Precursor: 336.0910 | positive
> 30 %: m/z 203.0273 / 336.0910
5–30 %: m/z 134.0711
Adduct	[M+H]+
Neutral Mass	335.0841
Candidate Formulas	C10H23Cl2N3O3S (0.0 ppm), C16H15ClFN3O2 (+0.1 ppm), C17H13N5OS (-1.1 ppm), C16H17NO5S (+2.9 ppm), C12H17NO10 (-4.5 ppm); 37 CHNOPSFCl formulas within 5 ppm
Formula	C17H13N5OS
Fragments	203.0273 C10H7N2OS+; 134.0711 C7H8N3+
Smiles	Cc1cn2nc(C(=O)Nc3nc(-c4ccccc4)cs3)ccc2n1
Instrument	Orbitrap ID-X
Collision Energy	NCE 20
